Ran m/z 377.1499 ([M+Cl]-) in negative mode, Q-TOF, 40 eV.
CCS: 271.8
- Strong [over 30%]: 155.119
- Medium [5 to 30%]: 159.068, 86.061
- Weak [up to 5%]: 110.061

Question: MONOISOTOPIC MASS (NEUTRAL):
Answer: 342.1804
Question: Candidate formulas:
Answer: C17H22N6O2 (+0.2 ppm), C9H24ClFN10O (-0.6 ppm), C22H27FS (-3.7 ppm), C16H26F4O3 (-3.8 ppm); 43 CHNOPSFCl formulas within 10 ppm
Question: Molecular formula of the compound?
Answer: C17H22N6O2
Question: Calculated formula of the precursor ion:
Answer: C17H22ClN6O2-
Question: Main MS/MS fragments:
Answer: 159.068 C8H7N4-, 155.119 C8H15N2O-, 86.061 C4H8NO-
Question: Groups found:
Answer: amide, urea, pyridine, piperidine, pyrazole
Question: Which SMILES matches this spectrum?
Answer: O=C(Nc1ccc(-n2cccn2)nc1)N1CCCC(C(=O)NCC)C1
